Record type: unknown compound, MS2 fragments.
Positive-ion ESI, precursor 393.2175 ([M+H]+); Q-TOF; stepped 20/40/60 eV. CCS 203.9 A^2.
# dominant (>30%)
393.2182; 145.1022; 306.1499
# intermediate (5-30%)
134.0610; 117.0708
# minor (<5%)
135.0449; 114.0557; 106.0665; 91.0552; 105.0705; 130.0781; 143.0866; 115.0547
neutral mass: 392.2100
precursor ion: C24H29N2O3+
fragments: 306.1499 C20H20NO2+, 145.1022 C11H13+, 134.0610 C8H8NO+
neutral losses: C4H9NO (morpholine) to 306.1499
diagnostic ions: 91.0552 = benzyl/tropylium
formula: C24H28N2O3
rdbe: 12
groups: amide, benzene ring, morpholine
smiles: c1cccc2c1C(C)(C(=O)Nc1ccc(C(=O)N3CCOCC3)cc1C)CCC2
